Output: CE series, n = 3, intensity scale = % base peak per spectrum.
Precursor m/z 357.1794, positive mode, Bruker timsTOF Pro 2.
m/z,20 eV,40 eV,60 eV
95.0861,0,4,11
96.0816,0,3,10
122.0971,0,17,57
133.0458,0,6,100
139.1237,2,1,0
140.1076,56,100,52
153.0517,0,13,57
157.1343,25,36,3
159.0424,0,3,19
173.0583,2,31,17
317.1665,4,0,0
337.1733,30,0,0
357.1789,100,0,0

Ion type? [M+H]+. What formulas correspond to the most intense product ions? 337.1733 C18H23F2N2O2+; 173.0583 C9H8F3+; 159.0424 C8H6F3+; 157.1343 C8H17N2O+; 140.1076 C8H14NO+; 95.0861 C7H11+. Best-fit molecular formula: C18H23F3N2O2. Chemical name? 3-(1-{3-[4-(trifluoromethyl)phenyl]propanoyl}piperidin-4-yl)propanamide. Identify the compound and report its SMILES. c1cc(C(F)(F)F)ccc1CCC(=O)N1CCC(CCC(N)=O)CC1.
